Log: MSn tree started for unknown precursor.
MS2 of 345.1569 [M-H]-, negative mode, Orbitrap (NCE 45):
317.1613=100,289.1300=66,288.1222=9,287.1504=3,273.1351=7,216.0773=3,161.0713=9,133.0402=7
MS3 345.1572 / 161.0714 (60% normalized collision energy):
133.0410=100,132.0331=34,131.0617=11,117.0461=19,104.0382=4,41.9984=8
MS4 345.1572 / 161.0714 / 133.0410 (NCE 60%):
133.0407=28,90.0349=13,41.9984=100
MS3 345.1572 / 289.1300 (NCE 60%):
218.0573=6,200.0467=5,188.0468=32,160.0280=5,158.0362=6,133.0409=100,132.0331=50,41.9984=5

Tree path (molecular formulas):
C17H21N4O4-, minus C8H12N2O3 gives C9H9N2O-, minus C2H4 gives C7H5N2O-
C17H21N4O4-, minus C3H4O gives C14H17N4O3-
FORMULA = C17H22N4O4
SMILES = CCn1c(=O)c(=O)[nH]c2cc(C(=O)NCC3CN(C)CCO3)ccc21
